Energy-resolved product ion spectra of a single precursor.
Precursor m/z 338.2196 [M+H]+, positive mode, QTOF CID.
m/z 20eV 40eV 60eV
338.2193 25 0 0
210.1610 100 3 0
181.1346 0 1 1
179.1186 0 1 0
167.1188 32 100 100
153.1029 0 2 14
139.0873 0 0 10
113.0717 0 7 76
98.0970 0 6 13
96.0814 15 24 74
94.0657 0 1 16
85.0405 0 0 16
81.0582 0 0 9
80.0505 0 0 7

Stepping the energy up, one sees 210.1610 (C11H20N3O+) lose its lead to 167.1188 (C9H15N2O+).
Label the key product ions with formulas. 210.1610 C11H20N3O+; 167.1188 C9H15N2O+; 153.1029 C8H13N2O+; 139.0873 C7H11N2O+; 113.0717 C5H9N2O+; 98.0970 C6H12N+; 96.0814 C6H10N+; 94.0657 C6H8N+. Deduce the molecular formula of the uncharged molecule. C16H27N5O3. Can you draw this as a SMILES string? c1(CN2CCC(N3CCN(CC)C3=O)CC2)nc(CCOC)no1.
